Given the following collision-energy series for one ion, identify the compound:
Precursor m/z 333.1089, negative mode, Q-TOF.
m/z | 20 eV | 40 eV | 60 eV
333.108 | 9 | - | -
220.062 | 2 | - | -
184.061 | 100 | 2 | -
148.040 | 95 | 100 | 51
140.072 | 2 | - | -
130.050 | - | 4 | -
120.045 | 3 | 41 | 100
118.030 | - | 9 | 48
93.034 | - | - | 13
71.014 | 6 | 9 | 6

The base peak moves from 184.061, C8H10NO4-, at the lowest energy to 120.045, C7H6NO-, at the highest.
{"adduct": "[M-H]-", "fragments": "184.061 C8H10NO4-, 148.040 C8H6NO2-, 120.045 C7H6NO-, 118.030 C7H4NO-, 93.034 C6H5O-", "formula": "C16H18N2O6", "name": "4-[3-(3-oxo-3,4-dihydro-2H-1,4-benzoxazin-4-yl)propanoyl]morpholine-3-carboxylic acid", "smiles": "O=C(O)C1COCCN1C(=O)CCN1C(=O)COc2ccccc21"}
